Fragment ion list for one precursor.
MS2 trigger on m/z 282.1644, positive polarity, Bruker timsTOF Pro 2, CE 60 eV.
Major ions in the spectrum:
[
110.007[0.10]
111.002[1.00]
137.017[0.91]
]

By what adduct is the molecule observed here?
[M+H]+
Elemental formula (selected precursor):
C14H24N3OS+
List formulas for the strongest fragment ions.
137.017 C6H5N2S+
Single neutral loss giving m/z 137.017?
C8H19NO
Which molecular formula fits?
C14H23N3OS
Assigned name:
3-[(2,2-dimethylpropyl)({imidazo[2,1-b][1,3]thiazol-6-yl}methyl)amino]propan-1-ol
Annotated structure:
CC(C)(C)CN(CCCO)Cc1cn2ccsc2n1
